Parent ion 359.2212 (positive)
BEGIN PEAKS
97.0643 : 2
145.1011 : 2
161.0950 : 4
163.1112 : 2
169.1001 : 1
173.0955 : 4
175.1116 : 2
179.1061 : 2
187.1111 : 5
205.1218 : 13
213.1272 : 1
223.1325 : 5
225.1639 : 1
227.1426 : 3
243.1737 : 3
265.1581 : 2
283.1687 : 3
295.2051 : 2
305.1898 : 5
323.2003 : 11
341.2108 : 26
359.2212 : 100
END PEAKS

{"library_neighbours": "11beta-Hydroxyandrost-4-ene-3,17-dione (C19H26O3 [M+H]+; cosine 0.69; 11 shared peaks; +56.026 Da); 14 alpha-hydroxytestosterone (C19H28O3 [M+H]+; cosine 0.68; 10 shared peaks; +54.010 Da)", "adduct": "[M+H]+", "neutral_mass": "358.2144", "formula": "C22H30O4", "rdbe": "8", "class": "Steroids and steroid derivatives / Androstane steroids", "smiles": "CC12CCC(=O)C=C1C=CC1C2CCC2(C)C1CCC2(O)CCC(=O)O", "name": "Canrenoic acid", "instrument": "Orbitrap ID-X", "collision_energy": "NCE 20"}
